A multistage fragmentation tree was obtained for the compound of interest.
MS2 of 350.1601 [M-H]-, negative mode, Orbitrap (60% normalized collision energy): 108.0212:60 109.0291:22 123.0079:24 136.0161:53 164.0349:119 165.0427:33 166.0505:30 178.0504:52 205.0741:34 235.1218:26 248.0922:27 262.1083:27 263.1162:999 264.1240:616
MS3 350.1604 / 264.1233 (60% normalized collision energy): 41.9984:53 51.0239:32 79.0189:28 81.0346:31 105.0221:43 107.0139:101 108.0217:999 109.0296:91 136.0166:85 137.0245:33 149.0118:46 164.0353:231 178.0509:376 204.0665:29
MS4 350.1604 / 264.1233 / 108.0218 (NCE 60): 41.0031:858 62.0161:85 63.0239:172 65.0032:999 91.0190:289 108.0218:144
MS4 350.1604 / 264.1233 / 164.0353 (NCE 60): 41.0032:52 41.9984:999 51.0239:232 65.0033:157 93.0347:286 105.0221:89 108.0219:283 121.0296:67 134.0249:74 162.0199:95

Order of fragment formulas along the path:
C18H24NO6-, minus C4H6O2 gives C14H18NO4-, minus C8H14NO2 gives C6H4O2-
Give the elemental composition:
C18H25NO6
Give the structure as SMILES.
CCOc1cc(C(=O)N(C)CC2CCCCO2)ccc1OCC(=O)O
